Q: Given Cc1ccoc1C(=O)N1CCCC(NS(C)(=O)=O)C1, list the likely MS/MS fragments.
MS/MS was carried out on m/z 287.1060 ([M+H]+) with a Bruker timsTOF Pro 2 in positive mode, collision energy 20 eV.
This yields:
m/z (Th):
84.081 109.029 127.087 138.056 192.103 205.065 207.061 287.106
height:
0.03 1.00 0.41 0.02 0.39 0.61 0.04 0.87
assignment:
[C5H10N+] [C6H5O2+] [C6H11N2O+] [C7H8NO2+] [C11H14NO2+] [C7H13N2O3S+] - [C12H19N2O4S+]
Ion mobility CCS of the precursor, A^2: 158.7
